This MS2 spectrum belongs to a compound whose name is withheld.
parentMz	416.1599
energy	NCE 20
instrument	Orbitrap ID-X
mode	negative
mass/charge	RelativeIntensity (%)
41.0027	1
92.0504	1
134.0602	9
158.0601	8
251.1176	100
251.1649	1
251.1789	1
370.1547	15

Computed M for [M+HCOO]-: 416.1599 - 44.9982 = 371.1617
Candidates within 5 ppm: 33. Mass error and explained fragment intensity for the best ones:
C21H20F3N3 +2.1 ppm, 88%
C19H17N9 +2.7 ppm, 88%
C13H19F2N9O2 -3.4 ppm, 99%
C23H21N3O2 -4.5 ppm, 98%
C14H23FN7O2P -4.8 ppm, 100%
Coverage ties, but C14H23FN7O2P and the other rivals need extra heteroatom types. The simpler C23H21N3O2 is right (-4.5 ppm; RDBE 15).
Main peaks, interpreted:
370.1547 C23H20N3O2-, loss of formic acid from the adduct (CH2O2)
251.1176 C16H15N2O-, loss of C8H7NO3
158.0601 C10H8NO-, loss of C14H14N2O3
134.0602 C8H8NO-, loss of C16H14N2O3
Substructure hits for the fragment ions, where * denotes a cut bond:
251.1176 *CC1(C)Nc2ccccc2C(=O)N1c1ccccc1
158.0601 *C(*)(C)CC(=O)Nc1ccccc1
134.0602 *CC(=O)Nc1ccccc1
These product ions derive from CC1(CC(=O)Nc2ccccc2)Nc2ccccc2C(=O)N1c1ccccc1, molecular formula C23H21N3O2.
